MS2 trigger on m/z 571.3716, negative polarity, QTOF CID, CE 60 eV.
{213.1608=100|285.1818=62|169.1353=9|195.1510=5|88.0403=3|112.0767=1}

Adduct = [2M-H]-
Neutral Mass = 286.1893
Formula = C14H26N2O4
Smiles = CC1CN(C(C(=O)NCCC(=O)O)C(C)C)CC(C)O1
Name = 3-[2-(2,6-dimethylmorpholin-4-yl)-3-methylbutanamido]propanoic acid
